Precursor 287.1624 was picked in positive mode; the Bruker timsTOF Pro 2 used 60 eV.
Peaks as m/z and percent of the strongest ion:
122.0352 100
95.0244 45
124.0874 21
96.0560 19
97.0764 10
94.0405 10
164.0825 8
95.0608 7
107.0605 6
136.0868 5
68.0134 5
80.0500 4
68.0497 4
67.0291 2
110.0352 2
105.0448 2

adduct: [M+H]+
precursor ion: C14H19N6O+
fragments: 124.0874 C6H10N3+; 122.0352 C5H4N3O+; 97.0764 C5H9N2+; 96.0560 C4H6N3+; 95.0244 C4H3N2O+
formula: C14H18N6O
smiles: CC1CNc2c(C(=O)N3CCCc4n[nH]cc43)cnn2C1
